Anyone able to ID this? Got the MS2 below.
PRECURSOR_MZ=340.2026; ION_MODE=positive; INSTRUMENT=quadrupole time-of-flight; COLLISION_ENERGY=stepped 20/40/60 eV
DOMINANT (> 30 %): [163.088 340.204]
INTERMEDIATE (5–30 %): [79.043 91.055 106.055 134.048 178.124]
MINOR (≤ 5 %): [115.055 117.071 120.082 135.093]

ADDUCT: [M+H]+
PRECURSOR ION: C20H26N3O2+
FRAGMENTS: 163.088 C9H11N2O+; 134.048 C7H6N2O+; 106.055 C6H6N2+
DIAGNOSTIC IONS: 91.055 = benzyl/tropylium
FORMULA: C20H25N3O2
GROUPS: urea; benzene ring; pyridine; morpholine
SMILES: CCC(NC(=O)N1CCOC(Cc2ccccc2)C1)c1ccncc1
